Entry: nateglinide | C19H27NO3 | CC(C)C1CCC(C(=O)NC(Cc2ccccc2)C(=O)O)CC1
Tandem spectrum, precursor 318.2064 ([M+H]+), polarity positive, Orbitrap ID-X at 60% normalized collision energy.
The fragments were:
major, over 30%:
69.0695 [C5H9+], 120.0804 [C8H10N+]
moderate, 5 to 30%:
41.0384 [C3H5+], 55.0540 [C4H7+], 56.0492 [C3H6N+], 57.0696 [C4H9+], 83.0851 [C6H11+], 84.0804 [C5H10N+]
